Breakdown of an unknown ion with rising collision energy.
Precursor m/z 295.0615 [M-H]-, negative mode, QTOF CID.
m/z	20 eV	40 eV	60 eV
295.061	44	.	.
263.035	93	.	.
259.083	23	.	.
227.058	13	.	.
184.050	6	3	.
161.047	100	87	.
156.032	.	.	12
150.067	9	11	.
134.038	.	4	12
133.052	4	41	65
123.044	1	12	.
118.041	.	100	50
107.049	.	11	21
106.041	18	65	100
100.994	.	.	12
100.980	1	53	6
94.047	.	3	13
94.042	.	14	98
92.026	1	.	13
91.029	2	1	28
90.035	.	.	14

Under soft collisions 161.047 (C7H5N4O-) leads; under hard collisions 106.041 (C5H4N3-) leads.
{"formula": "C12H13ClN4O3", "smiles": "COC1CC(c2ncn[nH]2)N(C(=O)c2ccoc2Cl)C1", "name": "5-[(2S,4R)-1-(2-chlorofuran-3-carbonyl)-4-methoxypyrrolidin-2-yl]-1H-1,2,4-triazole"}
